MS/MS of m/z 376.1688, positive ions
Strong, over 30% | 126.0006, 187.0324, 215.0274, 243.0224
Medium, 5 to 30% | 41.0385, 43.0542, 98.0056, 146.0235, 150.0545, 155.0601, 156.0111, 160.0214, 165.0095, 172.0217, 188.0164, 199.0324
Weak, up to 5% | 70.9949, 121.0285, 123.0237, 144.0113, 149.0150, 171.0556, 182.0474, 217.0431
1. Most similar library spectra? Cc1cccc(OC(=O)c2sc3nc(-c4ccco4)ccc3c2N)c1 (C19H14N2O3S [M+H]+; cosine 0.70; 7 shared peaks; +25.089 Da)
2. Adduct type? [M+H]+
3. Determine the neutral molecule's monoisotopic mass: 375.1617
4. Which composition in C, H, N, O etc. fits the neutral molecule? C19H25N3O3S
5. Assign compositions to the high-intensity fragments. 243.0224 C12H7N2O2S+, 215.0274 C11H7N2OS+, 187.0324 C10H7N2S+, 156.0111 C6H6NO2S+, 126.0006 C5H4NOS+
6. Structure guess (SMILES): C(OC)c1ncsc1C(=O)Nc1ccc(C(=O)N(CCC)CCC)cc1
7. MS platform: Orbitrap ID-X
8. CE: NCE 60%
